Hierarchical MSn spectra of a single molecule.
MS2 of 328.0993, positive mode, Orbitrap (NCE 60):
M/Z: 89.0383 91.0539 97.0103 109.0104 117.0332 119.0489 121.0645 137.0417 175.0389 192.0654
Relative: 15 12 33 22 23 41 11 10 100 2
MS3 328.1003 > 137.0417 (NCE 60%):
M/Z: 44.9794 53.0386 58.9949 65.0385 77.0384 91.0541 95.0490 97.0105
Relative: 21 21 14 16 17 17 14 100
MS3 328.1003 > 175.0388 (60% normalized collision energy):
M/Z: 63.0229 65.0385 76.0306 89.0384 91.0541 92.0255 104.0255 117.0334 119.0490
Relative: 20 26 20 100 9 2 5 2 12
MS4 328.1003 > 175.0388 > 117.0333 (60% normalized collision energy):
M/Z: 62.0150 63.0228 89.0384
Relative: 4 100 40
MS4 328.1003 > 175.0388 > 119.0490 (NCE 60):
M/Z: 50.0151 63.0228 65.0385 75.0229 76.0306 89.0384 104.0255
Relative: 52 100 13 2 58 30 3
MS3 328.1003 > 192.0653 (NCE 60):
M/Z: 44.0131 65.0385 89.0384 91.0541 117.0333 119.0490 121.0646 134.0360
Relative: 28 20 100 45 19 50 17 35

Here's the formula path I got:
C18H18NO3S+ -(C10H9NO3)-> C8H9S+
C18H18NO3S+ -(C8H11NS)-> C10H7O3+ -(C2H2O2)-> C8H5O+
C18H18NO3S+ -(C8H11NS)-> C10H7O3+ -(C2O2)-> C8H7O+
C18H18NO3S+ -(C8H8S)-> C10H10NO3+
How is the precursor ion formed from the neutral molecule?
[M+H]+
What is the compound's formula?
C18H17NO3S
Can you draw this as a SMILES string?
c1ccc2cc(C(=O)NCC3(c4ccsc4)CC3)oc2c1OC
